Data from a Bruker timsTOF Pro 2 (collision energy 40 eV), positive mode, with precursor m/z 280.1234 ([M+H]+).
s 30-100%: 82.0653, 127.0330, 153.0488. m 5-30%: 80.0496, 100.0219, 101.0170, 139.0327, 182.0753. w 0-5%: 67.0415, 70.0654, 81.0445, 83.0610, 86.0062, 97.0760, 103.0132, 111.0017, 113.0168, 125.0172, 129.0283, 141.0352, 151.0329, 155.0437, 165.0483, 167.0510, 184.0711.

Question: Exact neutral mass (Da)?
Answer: 279.1154
Question: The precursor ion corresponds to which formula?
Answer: C12H18N5OS+
Question: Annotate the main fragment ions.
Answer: 153.0488 C7H9N2S+; 127.0330 C5H7N2S+; 82.0653 C5H8N+
Question: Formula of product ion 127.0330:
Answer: C5H7N2S+
Question: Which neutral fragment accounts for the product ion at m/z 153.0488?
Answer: C5H9N3O
Question: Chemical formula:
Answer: C12H17N5OS
Question: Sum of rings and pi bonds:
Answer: 7
Question: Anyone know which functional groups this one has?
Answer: tertiary amine, aniline nitrogen, piperazine, thiazole
Question: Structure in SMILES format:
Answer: CCc1noc(CN2CCN(c3nccs3)CC2)n1
Question: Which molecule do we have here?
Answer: 1-[(3-ethyl-1,2,4-oxadiazol-5-yl)methyl]-4-(1,3-thiazol-2-yl)piperazine
